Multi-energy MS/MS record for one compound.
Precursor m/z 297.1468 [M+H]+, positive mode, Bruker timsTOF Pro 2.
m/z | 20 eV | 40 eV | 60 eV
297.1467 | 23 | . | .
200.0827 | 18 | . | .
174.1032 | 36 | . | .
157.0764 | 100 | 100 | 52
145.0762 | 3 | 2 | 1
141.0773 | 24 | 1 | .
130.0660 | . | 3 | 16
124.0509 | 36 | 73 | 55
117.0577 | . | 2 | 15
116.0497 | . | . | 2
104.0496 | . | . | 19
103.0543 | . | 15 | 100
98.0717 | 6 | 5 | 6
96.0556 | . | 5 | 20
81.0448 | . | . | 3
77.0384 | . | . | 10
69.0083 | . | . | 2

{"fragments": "200.0827 C11H10N3O+; 174.1032 C10H12N3+; 157.0764 C10H9N2+; 141.0773 C5H9N4O+; 124.0509 C5H6N3O+; 96.0556 C4H6N3+", "formula": "C15H16N6O", "smiles": "Cn1ccc(NC(=O)NCc2ncc(-c3ccccc3)[nH]2)n1"}
